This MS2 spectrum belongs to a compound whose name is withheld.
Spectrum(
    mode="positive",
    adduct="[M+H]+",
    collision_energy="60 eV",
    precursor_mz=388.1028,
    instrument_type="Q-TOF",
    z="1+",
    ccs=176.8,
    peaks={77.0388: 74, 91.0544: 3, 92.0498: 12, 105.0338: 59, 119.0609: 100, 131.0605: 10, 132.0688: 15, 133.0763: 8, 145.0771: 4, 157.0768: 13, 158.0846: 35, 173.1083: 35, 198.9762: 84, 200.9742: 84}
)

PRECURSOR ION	C19H23BrN3O+
DIAGNOSTIC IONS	91.0544 = benzyl/tropylium; 77.0388 = phenyl
FORMULA	C19H22BrN3O
RDBE	10
SMILES	Brc1cc(CNC(c2nc3ccccc3[nH]2)C(C)C)ccc1OC
